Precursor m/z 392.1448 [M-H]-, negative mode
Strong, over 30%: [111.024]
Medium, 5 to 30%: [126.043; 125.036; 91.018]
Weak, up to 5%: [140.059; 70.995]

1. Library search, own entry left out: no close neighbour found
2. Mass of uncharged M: 393.1522
3. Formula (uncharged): C19H24FN3O3S
4. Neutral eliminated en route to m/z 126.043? C14H17FNOS
5. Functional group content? amide, benzene ring, thiazole, aryl fluoride
6. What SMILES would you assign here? CCC(NC(=O)c1sc(COc2ccc(F)cc2)nc1C)(C(N)=O)C(C)C
7. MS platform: Bruker timsTOF Pro 2
8. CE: 60 eV
9. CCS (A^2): 198.8
